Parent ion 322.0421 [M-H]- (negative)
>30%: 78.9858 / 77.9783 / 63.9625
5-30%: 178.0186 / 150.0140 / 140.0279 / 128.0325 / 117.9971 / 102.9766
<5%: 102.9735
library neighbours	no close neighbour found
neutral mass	323.0495
candidate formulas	C14H14ClN3O2S (-0.5 ppm), C8H18FNO7S2 (-4.6 ppm), C9H16F3NO4S2 (+6.5 ppm), C10H10ClN9S (+7.9 ppm); 86 CHNOPSFCl formulas within 10 ppm
formula	C14H14ClN3O2S
rdbe	9
groups	sulfone; nitrile; benzene ring; pyrazole; aryl chloride
smiles	N#CCCCS(=O)(=O)Cc1ccn(-c2ccc(Cl)cc2)n1
name	4-{[1-(4-chlorophenyl)-1H-pyrazol-3-yl]methanesulfonyl}butanenitrile
instrument	Bruker timsTOF Pro 2
collision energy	60 eV
ccs	176.2
